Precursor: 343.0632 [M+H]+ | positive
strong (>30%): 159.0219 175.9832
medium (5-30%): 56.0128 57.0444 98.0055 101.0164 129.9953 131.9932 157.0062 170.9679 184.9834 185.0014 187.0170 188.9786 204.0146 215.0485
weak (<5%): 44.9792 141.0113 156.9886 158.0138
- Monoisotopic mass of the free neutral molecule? 342.0569
- Formulas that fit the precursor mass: C8H10ClF3N8O2 (-2.4 ppm), C11H14N6O3S2 (-2.8 ppm), C10H13ClF6N2O2 (-3.1 ppm), C11H16F6OS2 (+3.6 ppm); 65 CHNOPSFCl formulas within 5 ppm
- Empirical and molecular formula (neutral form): C11H14N6O3S2
- Fragment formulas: 215.0485 C8H11N2O3S+; 187.0170 C6H7N2O3S+; 185.0014 C6H5N2O3S+; 159.0219 C5H7N2O2S+; 157.0062 C5H5N2O2S+
- The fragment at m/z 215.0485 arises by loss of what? C3H4N4S
- Which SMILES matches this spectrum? CCOC(=O)c1sc(NC(=O)CSc2nnnn2C)nc1C
- MS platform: Orbitrap ID-X
- CE: NCE 60%
